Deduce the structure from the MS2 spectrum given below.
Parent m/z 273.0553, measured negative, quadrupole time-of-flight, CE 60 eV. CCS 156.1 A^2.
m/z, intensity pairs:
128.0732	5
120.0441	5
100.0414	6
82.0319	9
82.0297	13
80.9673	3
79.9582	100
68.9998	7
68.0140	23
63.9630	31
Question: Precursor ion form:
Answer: [M-H]-
Question: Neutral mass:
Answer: 274.0623
Question: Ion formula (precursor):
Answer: C10H13N2O5S-
Question: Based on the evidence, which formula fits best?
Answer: C10H14N2O5S
Question: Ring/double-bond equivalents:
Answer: 5
Question: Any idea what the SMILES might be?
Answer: O=C(O)CN(C1CCC1)S(=O)(=O)Cc1ccon1
Question: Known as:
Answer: 2-[N-cyclobutyl(1,2-oxazol-3-yl)methanesulfonamido]acetic acid
